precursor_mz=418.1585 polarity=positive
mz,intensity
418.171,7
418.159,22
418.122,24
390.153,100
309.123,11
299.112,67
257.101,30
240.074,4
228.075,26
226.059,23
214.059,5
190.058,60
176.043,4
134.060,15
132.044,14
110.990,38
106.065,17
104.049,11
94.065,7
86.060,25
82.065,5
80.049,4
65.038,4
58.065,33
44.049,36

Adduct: [M+H]+
Candidate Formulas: C17H23N9S2 (-1.3 ppm), C16H27N5O4S2 (+1.9 ppm), C19H18F3N7O (-3.0 ppm), C9H21F6N9OS (+4.4 ppm); 80 CHNOPSFCl formulas within 5 ppm
Formula: C19H18F3N7O
Fragments: 299.112 C13H14F3N4O+, 190.058 C7H7F3N3+, 44.049 C2H6N+
Smiles: O=C(Cn1nnc2ccccc21)N1CC2CN(c3nccc(C(F)(F)F)n3)CC2C1
Instrument: Orbitrap ID-X
Collision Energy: stepped or merged NCE 20/30/60
